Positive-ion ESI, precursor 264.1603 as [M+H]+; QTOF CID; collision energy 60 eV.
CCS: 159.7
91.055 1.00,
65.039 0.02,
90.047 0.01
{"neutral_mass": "263.1521", "candidate_formulas": "C8H21N7OS (+0.7 ppm), C15H21NO3 (+3.3 ppm), C13H23F2NS (+4.2 ppm), C9H22N5O2P (+7.3 ppm), C12H25NO3S (-9.5 ppm); 9 CHNOPSFCl formulas within 10 ppm", "formula": "C15H21NO3", "precursor_ion": "C15H22NO3+", "smiles": "CCC(C(=O)NC1(CO)CCOC1)c1ccccc1"}
